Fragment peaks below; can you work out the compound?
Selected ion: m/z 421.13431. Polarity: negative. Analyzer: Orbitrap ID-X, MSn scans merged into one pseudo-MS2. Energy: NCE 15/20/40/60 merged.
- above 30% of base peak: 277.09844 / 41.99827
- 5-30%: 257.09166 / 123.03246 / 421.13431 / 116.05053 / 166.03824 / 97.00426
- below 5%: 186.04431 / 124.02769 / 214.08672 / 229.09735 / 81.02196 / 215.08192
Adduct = [M+Cl]-
Formula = C21H23FN2O4
Groups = amide; ketone; carbamate; benzene ring
Smiles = CC(NC(=O)C(Cc1ccccc1)NC(=O)OCc1ccccc1)C(=O)CF
